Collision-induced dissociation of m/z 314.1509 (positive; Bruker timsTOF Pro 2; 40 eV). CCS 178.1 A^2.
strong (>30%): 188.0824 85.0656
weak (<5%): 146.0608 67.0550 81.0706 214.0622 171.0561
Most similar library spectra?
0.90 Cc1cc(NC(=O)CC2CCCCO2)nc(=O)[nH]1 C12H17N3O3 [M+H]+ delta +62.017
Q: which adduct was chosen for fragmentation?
[M+H]+
Possible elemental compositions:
C17H19N3O3 (+3.1 ppm), C15H21F2N3S (+3.8 ppm), C22H19NO (-9.7 ppm); 34 CHNOPSFCl formulas within 10 ppm
Which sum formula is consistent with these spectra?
C17H19N3O3
Groups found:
amide, benzene ring, pyrimidine
Putative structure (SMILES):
O=C(CC1CCCCO1)Nc1ncc(Oc2ccccc2)cn1
